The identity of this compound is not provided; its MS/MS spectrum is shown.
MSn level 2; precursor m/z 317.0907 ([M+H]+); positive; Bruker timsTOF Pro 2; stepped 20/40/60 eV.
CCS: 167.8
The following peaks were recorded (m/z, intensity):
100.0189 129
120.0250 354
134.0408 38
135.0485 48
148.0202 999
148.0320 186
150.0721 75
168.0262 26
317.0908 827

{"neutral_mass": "316.0823", "precursor_ion": "C17H12F3N2O+", "fragments": "148.0320 C9H5FO+; 148.0202 C8H3FNO+", "formula": "C17H11F3N2O", "rdbe": "12", "groups": "amide; nitrile; benzene ring; aryl fluoride", "smiles": "N#Cc1cc(C(=O)N2CCCc3cc(F)cc(F)c32)ccc1F"}
